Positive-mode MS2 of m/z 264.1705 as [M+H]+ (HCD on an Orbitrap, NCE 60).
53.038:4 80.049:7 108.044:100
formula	C14H21N3O2
fragments	108.044 C6H6NO+, 80.049 C5H6N+, 53.038 C4H5+
smiles	CC(=O)N1CCC(CNC(=O)c2ccn(C)c2)CC1
